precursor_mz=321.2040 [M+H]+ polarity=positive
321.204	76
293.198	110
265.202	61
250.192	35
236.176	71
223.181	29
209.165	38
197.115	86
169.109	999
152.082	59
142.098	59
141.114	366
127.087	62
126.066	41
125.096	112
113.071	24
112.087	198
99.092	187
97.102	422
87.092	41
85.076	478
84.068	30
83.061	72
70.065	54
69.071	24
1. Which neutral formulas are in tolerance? C15H24N6O2 (+2.0 ppm), C10H25ClN10 (+4.7 ppm), C16H33O2PS (+8.9 ppm), C15H26F6 (+8.9 ppm); 21 CHNOPSFCl formulas within 10 ppm
2. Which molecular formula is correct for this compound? C15H24N6O2
3. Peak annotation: 197.115 C7H13N6O+; 125.096 C8H13O+; 99.092 C5H11N2+; 97.102 C7H13+; 85.076 C4H9N2+
4. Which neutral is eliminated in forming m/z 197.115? C8H12O
5. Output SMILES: O=C(CC1CCCCC1)N1CCN(C(=O)Cn2cnnn2)CC1
6. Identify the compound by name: 1-[4-(2-cyclohexylacetyl)piperazin-1-yl]-2-(1H-1,2,3,4-tetrazol-1-yl)ethan-1-one
7. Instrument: Bruker timsTOF Pro 2
8. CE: 20/40/60 eV combined
9. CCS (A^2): 174.6
